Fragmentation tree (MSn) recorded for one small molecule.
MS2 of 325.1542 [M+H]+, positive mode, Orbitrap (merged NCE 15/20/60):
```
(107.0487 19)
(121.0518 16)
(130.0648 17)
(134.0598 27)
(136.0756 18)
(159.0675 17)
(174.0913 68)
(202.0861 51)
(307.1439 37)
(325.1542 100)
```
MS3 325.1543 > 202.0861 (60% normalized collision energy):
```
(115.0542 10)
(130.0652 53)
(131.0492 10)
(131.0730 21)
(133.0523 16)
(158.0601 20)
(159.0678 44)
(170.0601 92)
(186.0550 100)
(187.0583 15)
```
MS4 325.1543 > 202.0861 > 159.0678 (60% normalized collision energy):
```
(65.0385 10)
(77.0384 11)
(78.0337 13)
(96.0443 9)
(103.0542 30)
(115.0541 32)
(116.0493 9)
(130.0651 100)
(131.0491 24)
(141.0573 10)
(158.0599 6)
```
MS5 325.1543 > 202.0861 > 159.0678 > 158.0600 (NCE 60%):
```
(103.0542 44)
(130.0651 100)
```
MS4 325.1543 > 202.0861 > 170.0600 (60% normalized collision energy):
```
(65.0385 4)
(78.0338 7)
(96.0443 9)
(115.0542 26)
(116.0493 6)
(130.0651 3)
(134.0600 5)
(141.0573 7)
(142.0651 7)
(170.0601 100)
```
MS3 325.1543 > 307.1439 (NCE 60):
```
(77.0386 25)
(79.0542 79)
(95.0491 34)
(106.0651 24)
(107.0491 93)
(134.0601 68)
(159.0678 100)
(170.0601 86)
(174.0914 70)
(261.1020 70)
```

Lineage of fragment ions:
C19H21N2O3+ -(C7H9NO)-> C12H12NO2+ -(C2H3O)-> C10H9NO+ -(H)-> C10H8NO+
C19H21N2O3+ -(C7H9NO)-> C12H12NO2+ -(CH4O)-> C11H8NO+
C19H21N2O3+ -(H2O)-> C19H19N2O2+
{"formula": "C19H20N2O3", "smiles": "COc1ccccc1NC1C=CC(=O)C1Nc1ccccc1OC"}
